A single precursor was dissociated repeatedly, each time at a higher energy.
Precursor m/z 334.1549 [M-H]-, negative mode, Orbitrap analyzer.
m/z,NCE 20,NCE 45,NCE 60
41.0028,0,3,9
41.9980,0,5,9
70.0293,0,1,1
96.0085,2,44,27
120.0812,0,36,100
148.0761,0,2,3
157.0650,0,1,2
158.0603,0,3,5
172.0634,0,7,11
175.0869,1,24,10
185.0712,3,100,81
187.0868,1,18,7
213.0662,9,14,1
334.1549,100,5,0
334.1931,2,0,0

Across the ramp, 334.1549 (C20H20N3O2-) is the base peak at the low end and 120.0812 (C8H10N-) at the high end.
FRAGMENTS: 213.0662 C12H9N2O2-, 187.0868 C11H11N2O-, 185.0712 C11H9N2O-, 175.0869 C10H11N2O-, 172.0634 C10H8N2O-, 120.0812 C8H10N-
FORMULA: C20H21N3O2
SMILES: Cc1ccc(-c2cc(=O)n(CC(=O)Nc3ccc(C)c(C)c3)[nH]2)cc1
NAME: N-(3,4-DIMETHYLPHENYL)-2-[3-(4-METHYLPHENYL)-5-OXO-2,5-DIHYDRO-1H-PYRAZOL-1-YL]ACETAMIDE
